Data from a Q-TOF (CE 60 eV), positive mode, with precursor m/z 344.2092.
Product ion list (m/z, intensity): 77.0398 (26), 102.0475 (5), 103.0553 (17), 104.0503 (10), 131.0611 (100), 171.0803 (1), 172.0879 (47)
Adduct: [M+H]+
Formula: C18H25N5O2
Smiles: c1(C)nc(C(NC(=O)CCNC(=O)C(C)(C)C)c2ccccc2)n[nH]1
